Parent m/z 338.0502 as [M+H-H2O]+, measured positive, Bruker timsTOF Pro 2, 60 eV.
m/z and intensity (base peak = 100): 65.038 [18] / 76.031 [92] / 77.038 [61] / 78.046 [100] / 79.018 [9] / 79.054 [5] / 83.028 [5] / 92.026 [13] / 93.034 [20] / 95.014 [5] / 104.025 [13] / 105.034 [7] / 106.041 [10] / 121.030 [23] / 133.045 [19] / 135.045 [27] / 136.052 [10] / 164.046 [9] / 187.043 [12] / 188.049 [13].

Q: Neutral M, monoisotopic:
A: 355.0526
Q: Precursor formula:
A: C15H13FNO5S+
Q: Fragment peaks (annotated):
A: 78.046 C6H6+, 77.038 C6H5+, 76.031 C6H4+
Q: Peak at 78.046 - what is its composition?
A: C6H6+
Q: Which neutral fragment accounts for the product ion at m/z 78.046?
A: C9H7FNO5S
Q: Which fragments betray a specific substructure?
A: 135.045 = methylenedioxybenzyl or methoxybenzoyl; 105.034 = benzoyl; 77.038 = phenyl
Q: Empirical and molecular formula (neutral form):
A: C15H14FNO6S
Q: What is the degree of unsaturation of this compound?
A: 9
Q: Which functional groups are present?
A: carboxylic acid, methoxy, aniline nitrogen, sulfonamide, benzene ring, aryl fluoride
Q: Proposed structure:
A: c1(S(=O)(=O)Nc2ccccc2F)cc(OC)c(OC)c(C(=O)O)c1
